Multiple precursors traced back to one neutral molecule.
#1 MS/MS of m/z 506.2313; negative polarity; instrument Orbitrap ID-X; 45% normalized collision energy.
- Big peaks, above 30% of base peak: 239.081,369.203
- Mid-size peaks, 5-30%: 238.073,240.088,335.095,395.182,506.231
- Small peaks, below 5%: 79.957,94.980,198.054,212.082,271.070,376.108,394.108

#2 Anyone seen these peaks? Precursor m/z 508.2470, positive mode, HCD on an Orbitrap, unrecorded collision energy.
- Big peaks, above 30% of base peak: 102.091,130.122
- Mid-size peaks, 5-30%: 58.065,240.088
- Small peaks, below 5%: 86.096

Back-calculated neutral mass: 507.2386 from 506.2313 as [M-H]-, 507.2397 from 508.2470 as [M+H]+.
Question: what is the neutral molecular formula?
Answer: C26H30FN7O3
Question: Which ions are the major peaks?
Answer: from the [M-H]- precursor, 395.182 C20H23N6O3-, 369.203 C19H25N6O2-, 240.088 C12H10N5O-, 238.073 C12H8N5O-
Question: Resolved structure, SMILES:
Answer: CCN(CCO)CCCOc1ccc2c(Nc3cc(CC(=O)Nc4cccc(F)c4)[nH]n3)ncnc2c1
